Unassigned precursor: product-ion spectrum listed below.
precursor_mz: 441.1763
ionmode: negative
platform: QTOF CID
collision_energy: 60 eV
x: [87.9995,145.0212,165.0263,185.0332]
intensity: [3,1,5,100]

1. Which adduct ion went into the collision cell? [M+HCOO]-
2. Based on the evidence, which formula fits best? C19H23F3N4O2
3. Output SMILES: O=C(NCC1(N2CCCC2)CCOCC1)c1ccc2nc(C(F)(F)F)cn2c1
